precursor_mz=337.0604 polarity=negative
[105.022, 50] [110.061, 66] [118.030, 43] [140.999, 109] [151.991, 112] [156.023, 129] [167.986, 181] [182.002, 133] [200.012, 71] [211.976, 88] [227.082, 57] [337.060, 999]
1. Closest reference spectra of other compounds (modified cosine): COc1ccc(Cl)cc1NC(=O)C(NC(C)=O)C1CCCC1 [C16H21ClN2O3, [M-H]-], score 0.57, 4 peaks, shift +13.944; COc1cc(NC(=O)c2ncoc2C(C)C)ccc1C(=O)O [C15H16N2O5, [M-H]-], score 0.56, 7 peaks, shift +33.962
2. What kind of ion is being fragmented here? [M-H]-
3. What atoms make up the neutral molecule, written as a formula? C15H15ClN2O5
4. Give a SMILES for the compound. COc1cc(NC(=O)Cc2c(C)noc2C)c(Cl)cc1C(=O)O
5. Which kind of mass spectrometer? Bruker timsTOF Pro 2
6. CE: 20/40/60 eV combined
7. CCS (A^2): 177.4
